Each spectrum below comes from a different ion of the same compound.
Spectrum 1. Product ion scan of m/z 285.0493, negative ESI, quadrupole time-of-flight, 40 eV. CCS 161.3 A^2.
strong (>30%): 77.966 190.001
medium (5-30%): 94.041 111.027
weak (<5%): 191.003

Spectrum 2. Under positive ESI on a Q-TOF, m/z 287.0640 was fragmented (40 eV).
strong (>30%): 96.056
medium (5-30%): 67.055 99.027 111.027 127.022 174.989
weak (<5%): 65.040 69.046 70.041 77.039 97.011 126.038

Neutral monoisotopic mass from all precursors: 286.0566 from 285.0493 as [M-H]-; 286.0567 from 287.0640 as [M+H]+.
Q: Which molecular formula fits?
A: C10H14N4O2S2
Q: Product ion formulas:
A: from the [M-H]- precursor, 190.001 C6H8NO2S2-, 111.027 C6H7S-, 94.041 C4H4N3-, 77.966 NO2S-
Q: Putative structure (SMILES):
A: Cc1cc(S(=O)(=O)NC(C)c2nc[nH]n2)sc1C
Q: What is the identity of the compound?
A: 4,5-dimethyl-N-[1-(1H-1,2,4-triazol-3-yl)ethyl]thiophene-2-sulfonamide
